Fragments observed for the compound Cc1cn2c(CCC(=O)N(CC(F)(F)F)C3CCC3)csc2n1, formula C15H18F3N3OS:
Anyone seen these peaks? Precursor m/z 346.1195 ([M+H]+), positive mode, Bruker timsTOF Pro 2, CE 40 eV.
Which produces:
Mass	151.0332	152.0404	165.0483	193.0439	292.0724	318.0886	346.1197
Relative	10	12	6	40	6	100	28
annotation	-	C7H8N2S+	C8H9N2S+	C9H9N2OS+	C11H13F3N3OS+	C13H15F3N3OS+	C15H19F3N3OS+
Ion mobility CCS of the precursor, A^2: 172.0
